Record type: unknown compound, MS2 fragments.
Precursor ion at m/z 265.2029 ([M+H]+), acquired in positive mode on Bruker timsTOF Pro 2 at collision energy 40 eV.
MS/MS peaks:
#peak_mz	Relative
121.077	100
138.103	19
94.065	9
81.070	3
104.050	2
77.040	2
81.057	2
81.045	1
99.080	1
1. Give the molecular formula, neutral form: C14H24N4O
2. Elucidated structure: CC(C)CC(CN)C(=O)NC1CCc2[nH]ncc2C1
